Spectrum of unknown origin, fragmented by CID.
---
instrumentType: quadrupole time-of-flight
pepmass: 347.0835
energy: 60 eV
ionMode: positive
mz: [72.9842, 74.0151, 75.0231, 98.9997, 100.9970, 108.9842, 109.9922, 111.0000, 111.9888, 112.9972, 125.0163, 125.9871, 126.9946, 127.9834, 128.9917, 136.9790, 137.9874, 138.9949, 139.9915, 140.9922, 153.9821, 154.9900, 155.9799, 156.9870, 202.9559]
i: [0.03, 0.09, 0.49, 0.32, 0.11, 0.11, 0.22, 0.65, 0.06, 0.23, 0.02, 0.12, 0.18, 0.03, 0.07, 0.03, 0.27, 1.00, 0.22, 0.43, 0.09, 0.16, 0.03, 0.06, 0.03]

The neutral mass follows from [M+H]+ as 347.0835 - 1.0073 = 346.0762 Da.
118 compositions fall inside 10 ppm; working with C14H19ClN2O4S (+2.4 ppm; RDBE 6).
Fragment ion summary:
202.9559 C7H4ClO3S+, loss of C7H16N2O
138.9949 C7H4ClO+, loss of C7H16N2O3S
111.0000 C6H4Cl+, loss of C8H16N2O4S
108.9842 C6H2Cl+, loss of C8H18N2O4S
75.0231 C6H3+, loss of C8H17ClN2O4S
74.0151 C6H2+, loss of C8H18ClN2O4S
All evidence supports C14H19ClN2O4S with the connectivity CC1CN(C(=O)c2cc(S(=O)(=O)N(C)C)ccc2Cl)CCO1.
